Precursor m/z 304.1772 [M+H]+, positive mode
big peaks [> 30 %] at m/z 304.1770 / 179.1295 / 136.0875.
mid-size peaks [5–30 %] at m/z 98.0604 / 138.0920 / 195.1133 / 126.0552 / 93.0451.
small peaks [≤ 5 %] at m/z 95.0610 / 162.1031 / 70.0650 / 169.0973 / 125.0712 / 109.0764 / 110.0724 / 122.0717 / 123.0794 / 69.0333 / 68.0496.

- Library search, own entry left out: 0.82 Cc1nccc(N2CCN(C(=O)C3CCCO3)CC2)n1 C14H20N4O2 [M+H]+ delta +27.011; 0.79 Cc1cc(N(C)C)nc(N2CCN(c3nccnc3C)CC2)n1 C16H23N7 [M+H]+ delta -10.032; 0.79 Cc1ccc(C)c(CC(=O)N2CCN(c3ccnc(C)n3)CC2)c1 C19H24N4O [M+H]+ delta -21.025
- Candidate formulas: C15H21N5O2 (+1.3 ppm), C10H22ClN9 (+4.1 ppm), C14H26ClN3O2 (-4.7 ppm); 14 CHNOPSFCl formulas within 10 ppm
- Neutral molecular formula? C15H21N5O2
- Present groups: amide, lactam, piperazine, pyrimidine
- Structure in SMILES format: Cc1nccc(N2CCN(C(=O)C3CCN(C)C3=O)CC2)n1
- Best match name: 1-methyl-3-[4-(2-methylpyrimidin-4-yl)piperazine-1-carbonyl]pyrrolidin-2-one
- Which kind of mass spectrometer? Bruker timsTOF Pro 2
- Which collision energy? 20/40/60 eV combined
- Collision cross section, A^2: 169.8
